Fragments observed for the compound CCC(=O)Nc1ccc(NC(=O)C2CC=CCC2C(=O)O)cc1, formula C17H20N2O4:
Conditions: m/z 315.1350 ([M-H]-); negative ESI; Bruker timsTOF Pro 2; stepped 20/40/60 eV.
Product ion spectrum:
+++ (above 30% of base peak) | 151.0395; 163.0876; 271.1453; 315.1347
++ (5-30%) | 106.0544; 107.0515; 133.0406; 189.0674; 297.1250
+ (below 5%) | 133.0292; 269.1311
Ion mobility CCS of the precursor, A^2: 182.8
